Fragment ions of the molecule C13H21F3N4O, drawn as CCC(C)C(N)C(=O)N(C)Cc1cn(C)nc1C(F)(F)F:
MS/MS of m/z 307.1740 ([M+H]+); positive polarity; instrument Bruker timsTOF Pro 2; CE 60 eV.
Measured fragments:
68.9947 | 33
69.0704 | 29
86.0964 | 65
110.0217 | 77
113.0511 | 27
116.0315 | 21
134.0217 | 65
163.0484 | 1000
Collision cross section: 167.3
